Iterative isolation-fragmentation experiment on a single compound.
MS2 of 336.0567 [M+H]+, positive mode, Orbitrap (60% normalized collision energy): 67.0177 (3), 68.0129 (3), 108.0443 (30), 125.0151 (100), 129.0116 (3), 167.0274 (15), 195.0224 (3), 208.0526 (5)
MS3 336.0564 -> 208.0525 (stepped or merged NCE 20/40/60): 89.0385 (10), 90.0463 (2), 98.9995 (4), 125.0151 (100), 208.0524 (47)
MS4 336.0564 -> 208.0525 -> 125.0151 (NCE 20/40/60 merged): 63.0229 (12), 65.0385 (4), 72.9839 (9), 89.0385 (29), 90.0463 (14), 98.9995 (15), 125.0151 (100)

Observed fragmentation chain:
C15H15ClN3O2S+ -(C4H4N2OS)-> C11H11ClNO+ -(C4H5NO)-> C7H6Cl+
formula: C15H14ClN3O2S
smiles: O=C(CC1CSc2nccc(=O)n21)NCc1ccccc1Cl
